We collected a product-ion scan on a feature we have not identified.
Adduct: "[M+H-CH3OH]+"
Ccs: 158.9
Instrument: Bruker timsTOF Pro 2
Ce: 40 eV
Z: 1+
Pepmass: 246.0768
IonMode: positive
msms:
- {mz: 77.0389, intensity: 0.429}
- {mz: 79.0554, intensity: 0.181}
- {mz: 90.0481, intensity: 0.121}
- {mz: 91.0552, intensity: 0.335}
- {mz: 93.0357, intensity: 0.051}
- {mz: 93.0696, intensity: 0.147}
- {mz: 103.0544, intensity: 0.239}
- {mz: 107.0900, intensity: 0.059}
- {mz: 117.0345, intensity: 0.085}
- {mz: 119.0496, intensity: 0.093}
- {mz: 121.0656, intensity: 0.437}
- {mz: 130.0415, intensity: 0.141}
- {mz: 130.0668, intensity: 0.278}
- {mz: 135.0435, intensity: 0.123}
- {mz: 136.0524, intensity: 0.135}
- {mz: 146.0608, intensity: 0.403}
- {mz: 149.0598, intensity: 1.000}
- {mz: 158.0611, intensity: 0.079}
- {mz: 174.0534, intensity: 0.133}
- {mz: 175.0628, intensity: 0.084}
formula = C14H15NO5
smiles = c1ccc(CC(=O)OC)c(OCc2ccon2)c1OC
